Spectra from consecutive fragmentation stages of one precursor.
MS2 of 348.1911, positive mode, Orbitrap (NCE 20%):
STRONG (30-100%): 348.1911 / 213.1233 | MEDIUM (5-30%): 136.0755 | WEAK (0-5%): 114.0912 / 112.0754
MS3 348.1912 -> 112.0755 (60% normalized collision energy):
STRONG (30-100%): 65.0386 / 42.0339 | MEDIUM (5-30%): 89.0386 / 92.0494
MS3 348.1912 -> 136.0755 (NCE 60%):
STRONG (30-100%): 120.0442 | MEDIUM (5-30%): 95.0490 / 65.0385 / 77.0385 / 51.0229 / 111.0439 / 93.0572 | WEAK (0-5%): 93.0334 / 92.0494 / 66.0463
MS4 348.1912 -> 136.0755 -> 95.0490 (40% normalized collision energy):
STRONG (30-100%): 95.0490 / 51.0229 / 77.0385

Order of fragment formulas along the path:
C18H26N3O4+ -(C12H16N2O3)-> C6H10NO+
C18H26N3O4+ -(C10H16N2O3)-> C8H10NO+ -(C2H3N)-> C6H7O+
ADDUCT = [M+H]+
FORMULA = C18H25N3O4
SMILES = COc1ccccc1N1CC(C(=O)NCC2CN(C)CCO2)CC1=O
